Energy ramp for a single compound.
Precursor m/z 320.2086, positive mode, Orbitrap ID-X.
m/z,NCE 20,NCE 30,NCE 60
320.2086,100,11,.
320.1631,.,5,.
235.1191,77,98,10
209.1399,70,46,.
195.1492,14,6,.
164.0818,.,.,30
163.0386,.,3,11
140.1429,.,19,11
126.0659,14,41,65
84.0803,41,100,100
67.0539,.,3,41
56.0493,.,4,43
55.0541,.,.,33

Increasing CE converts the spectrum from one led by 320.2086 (C16H26N5O2+) to one led by 84.0803 (C5H10N+).
1. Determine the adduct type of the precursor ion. [M+H]+
2. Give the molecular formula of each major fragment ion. 235.1191 C11H15N4O2+, 209.1399 C10H17N4O+, 195.1492 C11H19N2O+, 164.0818 C8H10N3O+, 126.0659 C5H8N3O+, 84.0803 C5H10N+, 67.0539 C5H7+, 56.0493 C3H6N+
3. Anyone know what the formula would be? C16H25N5O2
4. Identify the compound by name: N-CYCLOPENTYL-4-[(3-METHOXYPYRAZIN-2-YL)AMINO]PIPERIDINE-1-CARBOXAMIDE
5. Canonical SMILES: COc1nccnc1NC1CCN(C(=O)NC2CCCC2)CC1
